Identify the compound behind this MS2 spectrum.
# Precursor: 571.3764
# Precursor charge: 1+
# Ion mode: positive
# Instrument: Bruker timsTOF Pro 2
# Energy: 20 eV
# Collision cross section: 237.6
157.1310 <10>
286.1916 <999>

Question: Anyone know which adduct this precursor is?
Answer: [2M+H]+
Question: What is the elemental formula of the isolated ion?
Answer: C34H47N6O2+
Question: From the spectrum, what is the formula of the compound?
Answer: C17H23N3O
Question: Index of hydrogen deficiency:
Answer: 8
Question: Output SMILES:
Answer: c1c(C#N)cccc1C(C)NCC1CCC(C(N)=O)CC1
Question: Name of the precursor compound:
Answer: 4-({[1-(3-cyanophenyl)ethyl]amino}methyl)cyclohexane-1-carboxamide
